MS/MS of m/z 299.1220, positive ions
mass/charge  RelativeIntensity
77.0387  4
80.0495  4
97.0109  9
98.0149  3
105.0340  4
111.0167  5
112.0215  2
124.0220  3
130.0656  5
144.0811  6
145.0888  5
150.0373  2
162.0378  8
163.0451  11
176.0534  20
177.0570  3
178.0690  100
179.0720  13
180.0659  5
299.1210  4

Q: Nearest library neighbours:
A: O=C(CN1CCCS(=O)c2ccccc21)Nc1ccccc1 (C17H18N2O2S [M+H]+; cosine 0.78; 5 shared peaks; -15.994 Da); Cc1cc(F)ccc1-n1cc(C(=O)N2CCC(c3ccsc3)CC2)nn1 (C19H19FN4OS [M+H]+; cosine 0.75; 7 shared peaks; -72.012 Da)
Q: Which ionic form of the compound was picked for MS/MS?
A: [M+H]+
Q: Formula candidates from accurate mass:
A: C14H19FN2O2S (-1.4 ppm), C17H18N2OS (+2.5 ppm), C15H20FO3P (+4.4 ppm), C10H15FN8S (+7.7 ppm); 38 CHNOPSFCl formulas within 10 ppm
Q: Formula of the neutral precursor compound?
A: C17H18N2OS
Q: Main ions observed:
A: 178.0690 C10H12NS+, 176.0534 C10H10NS+, 163.0451 C9H9NS+, 162.0378 C9H8NS+, 144.0811 C10H10N+
Q: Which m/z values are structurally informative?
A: 105.0340 = benzoyl, 77.0387 = phenyl
Q: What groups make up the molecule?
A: amide; benzene ring; thiazole
Q: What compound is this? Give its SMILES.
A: O=C(NC(c1nc(C2CC2)cs1)C1CC1)c1ccccc1
Q: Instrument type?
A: Bruker timsTOF Pro 2
Q: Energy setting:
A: 20/40/60 eV combined
Q: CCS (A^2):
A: 171.3
